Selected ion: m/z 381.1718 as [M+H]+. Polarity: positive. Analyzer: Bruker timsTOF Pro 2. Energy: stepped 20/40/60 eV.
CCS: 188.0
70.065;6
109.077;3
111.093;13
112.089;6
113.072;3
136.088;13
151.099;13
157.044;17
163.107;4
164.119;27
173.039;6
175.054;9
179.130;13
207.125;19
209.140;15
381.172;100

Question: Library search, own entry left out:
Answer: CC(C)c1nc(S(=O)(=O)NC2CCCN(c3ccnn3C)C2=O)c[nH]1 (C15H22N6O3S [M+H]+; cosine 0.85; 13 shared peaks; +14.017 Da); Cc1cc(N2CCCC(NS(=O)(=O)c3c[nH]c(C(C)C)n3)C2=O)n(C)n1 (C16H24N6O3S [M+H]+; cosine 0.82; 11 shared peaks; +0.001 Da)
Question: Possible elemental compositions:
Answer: C21H21FN4O2 (-0.9 ppm), C18H30F2O2S2 (-2.6 ppm), C20H25FO6 (+2.6 ppm), C16H24N6O3S (+3.9 ppm), C13H26ClFN8S (-7.5 ppm); 92 CHNOPSFCl formulas within 10 ppm
Question: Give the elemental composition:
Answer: C16H24N6O3S
Question: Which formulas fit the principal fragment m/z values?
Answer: 207.125 C10H15N4O+; 164.119 C9H14N3+; 157.044 C6H9N2OS+
Question: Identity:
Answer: N-[1-(1-ethyl-1H-pyrazol-5-yl)-2-oxopiperidin-3-yl]-2-(propan-2-yl)-1H-imidazole-4-sulfonamide
Question: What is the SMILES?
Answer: CCn1nccc1N1CCCC(NS(=O)(=O)c2c[nH]c(C(C)C)n2)C1=O
